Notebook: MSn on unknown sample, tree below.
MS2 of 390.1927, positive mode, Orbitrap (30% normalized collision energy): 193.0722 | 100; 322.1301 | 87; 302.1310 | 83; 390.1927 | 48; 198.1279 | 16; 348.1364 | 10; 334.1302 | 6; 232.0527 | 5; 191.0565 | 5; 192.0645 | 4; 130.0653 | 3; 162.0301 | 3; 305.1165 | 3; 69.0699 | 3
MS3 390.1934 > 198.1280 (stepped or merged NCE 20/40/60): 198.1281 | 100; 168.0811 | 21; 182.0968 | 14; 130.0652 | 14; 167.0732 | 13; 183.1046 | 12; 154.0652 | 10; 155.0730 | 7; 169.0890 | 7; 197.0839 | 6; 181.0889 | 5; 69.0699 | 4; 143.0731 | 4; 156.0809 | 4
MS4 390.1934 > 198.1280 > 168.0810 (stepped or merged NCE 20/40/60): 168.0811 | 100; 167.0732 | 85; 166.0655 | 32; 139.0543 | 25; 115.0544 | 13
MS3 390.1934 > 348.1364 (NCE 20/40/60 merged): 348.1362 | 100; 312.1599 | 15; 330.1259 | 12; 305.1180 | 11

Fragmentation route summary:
C22H24N5O2+ -(C8H8N4O2)-> C14H16N+ -(C2H6)-> C12H10N+
{"adduct": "[M+H]+", "formula": "C22H23N5O2", "class": "Organoheterocyclic compounds > Indoles and derivatives > Pyrroloindoles", "name": "Roquefortine C", "smiles": "C=CC(C)(C)C12CC3C(=O)NC(=Cc4cnc[nH]4)C(=O)N3C1Nc1ccccc12", "main_genus": "Penicillium"}
